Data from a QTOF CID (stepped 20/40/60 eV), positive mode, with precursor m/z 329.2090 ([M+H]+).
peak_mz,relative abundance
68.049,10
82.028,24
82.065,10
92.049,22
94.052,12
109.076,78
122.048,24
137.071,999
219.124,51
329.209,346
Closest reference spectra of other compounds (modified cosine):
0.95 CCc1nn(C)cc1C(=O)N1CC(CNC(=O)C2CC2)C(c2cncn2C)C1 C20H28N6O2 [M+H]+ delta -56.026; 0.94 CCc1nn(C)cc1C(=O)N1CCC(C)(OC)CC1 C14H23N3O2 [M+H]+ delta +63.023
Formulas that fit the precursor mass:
C17H24N6O (+1.7 ppm), C13H29FN2O6 (+2.3 ppm), C19H30F2S (-5.8 ppm), C21H28O3 (-6.5 ppm); 26 CHNOPSFCl formulas within 10 ppm
Based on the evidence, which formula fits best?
C17H24N6O
Annotated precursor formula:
C17H25N6O+
How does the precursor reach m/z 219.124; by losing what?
C6H10N2
2D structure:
C1(c2nncn2C2CC2)CCCN(C(=O)c2cn(C)nc2CC)C1
